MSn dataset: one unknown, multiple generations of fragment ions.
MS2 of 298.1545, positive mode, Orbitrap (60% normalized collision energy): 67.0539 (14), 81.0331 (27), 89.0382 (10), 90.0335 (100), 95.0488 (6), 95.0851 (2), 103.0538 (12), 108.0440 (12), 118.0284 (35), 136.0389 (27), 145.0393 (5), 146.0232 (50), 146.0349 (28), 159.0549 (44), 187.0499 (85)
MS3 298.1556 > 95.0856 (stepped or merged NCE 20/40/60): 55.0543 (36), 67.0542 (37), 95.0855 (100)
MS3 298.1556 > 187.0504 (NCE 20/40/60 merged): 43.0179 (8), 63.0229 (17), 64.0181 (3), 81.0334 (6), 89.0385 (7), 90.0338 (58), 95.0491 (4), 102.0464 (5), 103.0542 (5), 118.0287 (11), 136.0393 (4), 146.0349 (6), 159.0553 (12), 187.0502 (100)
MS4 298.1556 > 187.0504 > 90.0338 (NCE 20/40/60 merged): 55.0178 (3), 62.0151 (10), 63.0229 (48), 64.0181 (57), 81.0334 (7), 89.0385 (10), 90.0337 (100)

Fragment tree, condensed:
C17H20N3O2+ -(C10H9N3O2)-> C7H11+
C17H20N3O2+ -(C7H13N)-> C10H7N2O2+ -(C4H3NO2)-> C6H4N+
adduct	[M+H]+
formula	C17H19N3O2
smiles	Cc1nnc(-c2ccc(C(=O)N3CCC(C4CC4)C3)cc2)o1
